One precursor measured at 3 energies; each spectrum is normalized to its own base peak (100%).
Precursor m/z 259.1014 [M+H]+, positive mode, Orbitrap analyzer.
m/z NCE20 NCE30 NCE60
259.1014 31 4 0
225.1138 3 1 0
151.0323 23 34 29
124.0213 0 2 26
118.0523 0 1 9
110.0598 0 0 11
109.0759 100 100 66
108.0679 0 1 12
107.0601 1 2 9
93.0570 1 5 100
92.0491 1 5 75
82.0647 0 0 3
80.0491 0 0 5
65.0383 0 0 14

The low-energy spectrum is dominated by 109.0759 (C6H9N2+), the high-energy spectrum by 93.0570 (C6H7N+).
1. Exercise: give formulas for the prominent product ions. 151.0323 C7H7N2S+; 109.0759 C6H9N2+; 108.0679 C6H8N2+; 93.0570 C6H7N+; 92.0491 C6H6N+
2. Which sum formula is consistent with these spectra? C13H14N4S
3. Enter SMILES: Nc1ccc(N=C(S)Nc2ccc(N)cc2)cc1
4. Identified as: 1,3-bis(4-aminophenyl)thiourea
